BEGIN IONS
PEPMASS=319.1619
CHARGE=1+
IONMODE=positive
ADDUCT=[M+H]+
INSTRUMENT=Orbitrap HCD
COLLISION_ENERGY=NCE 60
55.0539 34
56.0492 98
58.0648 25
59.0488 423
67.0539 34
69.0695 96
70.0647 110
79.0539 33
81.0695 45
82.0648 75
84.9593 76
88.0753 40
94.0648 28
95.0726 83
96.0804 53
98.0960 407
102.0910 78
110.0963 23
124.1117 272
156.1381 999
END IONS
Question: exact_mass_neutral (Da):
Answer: 318.1555
Question: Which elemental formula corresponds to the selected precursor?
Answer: C15H22F3N2O2+
Question: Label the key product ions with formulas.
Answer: 156.1381 C9H18NO+, 124.1117 C8H14N+, 98.0960 C6H12N+, 95.0726 C6H9N+, 70.0647 C4H8N+, 69.0695 C5H9+, 59.0488 C3H7O+, 56.0492 C3H6N+
Question: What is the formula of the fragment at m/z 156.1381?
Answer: C9H18NO+
Question: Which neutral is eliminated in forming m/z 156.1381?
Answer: C6H4F3NO
Question: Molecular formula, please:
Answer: C15H21F3N2O2
Question: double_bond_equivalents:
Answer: 5
Question: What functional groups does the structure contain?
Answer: methoxy; tertiary amine; pyridine; piperidine; trifluoromethyl
Question: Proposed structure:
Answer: C1(COc2cccc(C(F)(F)F)n2)CCN(CCOC)CC1
